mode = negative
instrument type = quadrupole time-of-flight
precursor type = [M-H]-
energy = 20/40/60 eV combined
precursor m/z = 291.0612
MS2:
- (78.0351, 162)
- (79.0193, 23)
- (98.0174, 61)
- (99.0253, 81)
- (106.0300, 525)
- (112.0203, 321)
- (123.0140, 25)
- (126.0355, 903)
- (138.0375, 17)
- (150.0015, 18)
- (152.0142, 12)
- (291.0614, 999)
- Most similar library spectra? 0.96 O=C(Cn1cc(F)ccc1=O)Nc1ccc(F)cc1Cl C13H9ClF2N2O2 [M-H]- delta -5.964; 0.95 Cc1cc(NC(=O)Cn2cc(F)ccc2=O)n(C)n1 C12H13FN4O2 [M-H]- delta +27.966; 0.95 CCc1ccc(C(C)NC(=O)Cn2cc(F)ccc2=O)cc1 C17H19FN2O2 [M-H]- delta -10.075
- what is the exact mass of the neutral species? 292.0682
- Formulas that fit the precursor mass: C15H17O2PS (-0.7 ppm), C14H13FN2O2S (+1.0 ppm), C16H14ClFO2 (+6.3 ppm), C9H16N4O3S2 (+7.2 ppm), C11H17O7P (-9.3 ppm); 55 CHNOPSFCl formulas within 10 ppm
- Assigned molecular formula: C14H13FN2O2S
- Name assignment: 2-(5-fluoro-2-oxo-1,2-dihydropyridin-1-yl)-N-[3-(methylsulfanyl)phenyl]acetamide
- Suggested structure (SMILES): CSc1cccc(NC(=O)Cn2cc(F)ccc2=O)c1
